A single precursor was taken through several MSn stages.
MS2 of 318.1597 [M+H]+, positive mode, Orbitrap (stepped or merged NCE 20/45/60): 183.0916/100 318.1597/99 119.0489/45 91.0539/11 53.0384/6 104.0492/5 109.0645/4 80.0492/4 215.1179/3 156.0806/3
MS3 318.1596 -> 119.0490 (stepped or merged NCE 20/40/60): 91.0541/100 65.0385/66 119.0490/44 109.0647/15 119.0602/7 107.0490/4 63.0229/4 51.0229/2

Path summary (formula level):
C20H20N3O+ -(C12H13N3)-> C8H7O+
Write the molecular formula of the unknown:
C20H19N3O
Structure, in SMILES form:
Cc1ccccc1C(=O)NCCc1cnc(-c2ccccc2)nc1
